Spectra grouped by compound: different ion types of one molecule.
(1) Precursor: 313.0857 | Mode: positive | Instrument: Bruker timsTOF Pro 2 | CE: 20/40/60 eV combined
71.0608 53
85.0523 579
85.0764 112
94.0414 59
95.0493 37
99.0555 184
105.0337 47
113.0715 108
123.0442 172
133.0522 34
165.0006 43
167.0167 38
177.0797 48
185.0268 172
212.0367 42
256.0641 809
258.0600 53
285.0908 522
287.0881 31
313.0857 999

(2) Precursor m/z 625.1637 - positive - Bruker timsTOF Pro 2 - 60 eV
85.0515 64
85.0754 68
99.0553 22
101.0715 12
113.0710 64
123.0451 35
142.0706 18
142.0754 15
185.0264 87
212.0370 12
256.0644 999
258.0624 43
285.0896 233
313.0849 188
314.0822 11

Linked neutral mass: 312.0784 from 313.0857 as [M+H]+, 312.0782 from 625.1637 as [2M+H]+
- What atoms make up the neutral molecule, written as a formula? C13H16N2O5S
- Dominant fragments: from the [2M+H]+ precursor, 313.0849 C13H17N2O5S+, 285.0896 C12H17N2O4S+, 256.0644 C11H14NO4S+, 185.0264 C8H9O3S+, 85.0754 C4H9N2+
- Structural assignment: O=S(C)(=O)c1cccc(OCC(=O)N2CCNC(=O)C2)c1
- Name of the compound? 4-[2-(3-methanesulfonylphenoxy)acetyl]piperazin-2-one
